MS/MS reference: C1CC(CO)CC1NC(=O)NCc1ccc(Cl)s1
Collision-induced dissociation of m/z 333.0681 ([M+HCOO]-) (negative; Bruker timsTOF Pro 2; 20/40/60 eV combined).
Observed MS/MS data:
HIGH (> 30 %): 110.0069; 140.0714; 251.0859; 287.0619; 333.0694 | LOW (≤ 5 %): 82.9960
